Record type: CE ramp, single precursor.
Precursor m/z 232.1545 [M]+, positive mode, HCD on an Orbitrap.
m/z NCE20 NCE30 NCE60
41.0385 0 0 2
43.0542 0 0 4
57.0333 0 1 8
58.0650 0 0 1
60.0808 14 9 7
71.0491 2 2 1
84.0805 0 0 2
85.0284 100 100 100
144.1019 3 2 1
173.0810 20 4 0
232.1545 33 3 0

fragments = 173.0810 C8H13O4+, 85.0284 C4H5O2+, 60.0808 C3H10N+
formula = C11H22NO4+
class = Fatty Acyls / Fatty acid esters
np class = Fatty acids; Fatty esters; Fatty acyl carnitines
smiles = CCCC(=O)OC(CC(=O)O)C[N+](C)(C)C
name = O-Butanoylcarnitine
reported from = Homo sapiens, Caenorhabditis elegans
